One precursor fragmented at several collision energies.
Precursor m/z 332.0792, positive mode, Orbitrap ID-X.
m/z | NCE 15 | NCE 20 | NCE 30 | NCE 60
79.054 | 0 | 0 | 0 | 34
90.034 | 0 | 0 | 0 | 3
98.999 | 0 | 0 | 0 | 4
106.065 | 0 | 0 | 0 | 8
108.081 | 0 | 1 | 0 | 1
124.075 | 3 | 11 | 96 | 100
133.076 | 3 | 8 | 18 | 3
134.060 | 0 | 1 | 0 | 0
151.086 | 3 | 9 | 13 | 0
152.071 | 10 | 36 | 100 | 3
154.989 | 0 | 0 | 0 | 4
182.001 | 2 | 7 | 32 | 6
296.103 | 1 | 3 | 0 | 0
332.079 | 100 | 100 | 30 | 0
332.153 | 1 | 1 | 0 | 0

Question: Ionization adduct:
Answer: [M+H]+
Question: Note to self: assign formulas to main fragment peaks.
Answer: 182.001 C8H5ClNO2+; 151.086 C8H11N2O+; 133.076 C8H9N2+; 79.054 C6H7+
Question: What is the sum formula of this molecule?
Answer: C16H14ClN3O3
Question: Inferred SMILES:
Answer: CCc1ccc(C(=O)NN=Cc2cc3c(cc2Cl)OCO3)nc1
